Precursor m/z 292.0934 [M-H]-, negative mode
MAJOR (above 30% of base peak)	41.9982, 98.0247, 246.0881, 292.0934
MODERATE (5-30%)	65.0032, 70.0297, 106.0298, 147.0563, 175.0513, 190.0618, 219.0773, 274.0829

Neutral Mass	293.1012
Formula	C13H15N3O5
Smiles	Cc1cc(C(=O)NCC(C)(O)C(=O)O)c2c(C)noc2n1
Instrument	Orbitrap ID-X, MSn scans merged into one pseudo-MS2
Collision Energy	NCE 20/30/40/60 merged
